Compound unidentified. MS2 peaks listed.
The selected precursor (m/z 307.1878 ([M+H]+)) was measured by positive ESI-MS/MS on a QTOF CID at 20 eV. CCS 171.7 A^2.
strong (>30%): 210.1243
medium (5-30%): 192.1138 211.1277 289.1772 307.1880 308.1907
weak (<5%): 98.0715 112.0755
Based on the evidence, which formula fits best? C14H22N6O2
Compound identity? 1-[(1-ethyl-1H-1,2,4-triazol-5-yl)methyl]-3-[(3-methyl-1,2,4-oxadiazol-5-yl)methyl]piperidin-3-ol
Tentative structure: C1N(Cc2ncnn2CC)CCCC1(O)Cc1nc(C)no1
